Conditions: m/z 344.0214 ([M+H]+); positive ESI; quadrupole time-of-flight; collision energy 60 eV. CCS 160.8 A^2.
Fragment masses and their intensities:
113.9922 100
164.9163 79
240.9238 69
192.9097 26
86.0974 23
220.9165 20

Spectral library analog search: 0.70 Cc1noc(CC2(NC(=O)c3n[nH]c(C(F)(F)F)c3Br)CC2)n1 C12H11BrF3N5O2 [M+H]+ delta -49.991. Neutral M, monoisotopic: 343.0143. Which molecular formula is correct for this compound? C10H13BrF3N3O2. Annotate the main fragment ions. 240.9238 C5HBrF3N2O+; 86.0974 C5H12N+. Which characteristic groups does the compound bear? amide, alcohol, pyrazole, trifluoromethyl, aryl bromide. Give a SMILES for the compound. CCC(O)C(C)NC(=O)c1n[nH]c(C(F)(F)F)c1Br. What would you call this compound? 4-bromo-N-(3-hydroxypentan-2-yl)-5-(trifluoromethyl)-1H-pyrazole-3-carboxamide.
